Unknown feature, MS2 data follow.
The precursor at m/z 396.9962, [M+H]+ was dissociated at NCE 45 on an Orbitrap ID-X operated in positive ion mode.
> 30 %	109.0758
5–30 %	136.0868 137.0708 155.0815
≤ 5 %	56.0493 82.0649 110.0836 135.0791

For [M+H]+ the neutral molecule weighs 396.9962 - 1.0073 = 395.9889.
Allowing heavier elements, C14H13BrN4O3S fits at -0.6 ppm (RDBE 10).
Consistent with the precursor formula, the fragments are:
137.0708 C7H9N2O+, loss of C7H5BrN2O2S
136.0868 C7H10N3+, loss of C7H4BrNO3S
109.0758 C6H9N2+, loss of C8H5BrN2O3S
Note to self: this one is Cc1c(CC(=O)NS(=O)(=O)c2cc(Br)cc(C#N)c2)cnn1C, C14H13BrN4O3S.
